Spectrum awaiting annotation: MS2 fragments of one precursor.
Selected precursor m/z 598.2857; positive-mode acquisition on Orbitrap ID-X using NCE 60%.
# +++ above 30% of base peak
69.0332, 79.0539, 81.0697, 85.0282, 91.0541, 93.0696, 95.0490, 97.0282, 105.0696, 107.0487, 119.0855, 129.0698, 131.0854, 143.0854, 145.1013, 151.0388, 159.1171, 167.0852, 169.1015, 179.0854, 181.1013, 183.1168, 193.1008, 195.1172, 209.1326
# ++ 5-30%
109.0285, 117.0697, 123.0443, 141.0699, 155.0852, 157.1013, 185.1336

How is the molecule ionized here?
[M+NH4]+
Write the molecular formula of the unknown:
C29H40O12
Superclass/class:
Lipids and lipid-like molecules > Steroids and steroid derivatives > Steroidal glycosides
Structural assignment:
CC12CCC3C(CCC4(OC5OC(CO)C(O)C(O)C5O)C5OC5CCC34O)C1(O)CC(O)C2c1ccc(=O)oc1
